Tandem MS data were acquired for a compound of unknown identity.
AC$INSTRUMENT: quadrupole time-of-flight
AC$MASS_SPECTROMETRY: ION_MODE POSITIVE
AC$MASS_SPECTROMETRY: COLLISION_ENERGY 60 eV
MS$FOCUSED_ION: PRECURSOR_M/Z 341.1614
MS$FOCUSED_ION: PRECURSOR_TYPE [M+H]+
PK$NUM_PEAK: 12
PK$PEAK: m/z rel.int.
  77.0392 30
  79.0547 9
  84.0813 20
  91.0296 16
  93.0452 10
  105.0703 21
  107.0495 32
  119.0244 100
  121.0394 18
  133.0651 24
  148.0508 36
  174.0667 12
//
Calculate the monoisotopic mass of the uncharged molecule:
340.1535
What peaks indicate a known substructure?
84.0813 = tetrahydropyridinium (piperidine type), 77.0392 = phenyl
What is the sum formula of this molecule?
C18H20N4O3
What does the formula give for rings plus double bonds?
11
Structure, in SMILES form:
c1cc(NC(=O)N2CCC(Oc3ccccc3)CC2)cnc1C(N)=O
